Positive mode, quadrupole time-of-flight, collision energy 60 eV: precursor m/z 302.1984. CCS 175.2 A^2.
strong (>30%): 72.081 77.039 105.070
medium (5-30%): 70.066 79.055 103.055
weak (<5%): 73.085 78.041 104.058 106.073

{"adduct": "[M+H]+", "neutral_mass": "301.1903", "diagnostic_ions": "77.039 = phenyl", "formula": "C16H23N5O", "rdbe": "8", "smiles": "Cc1cccc(CNC(=O)Nc2ccn(CCN(C)C)n2)c1"}
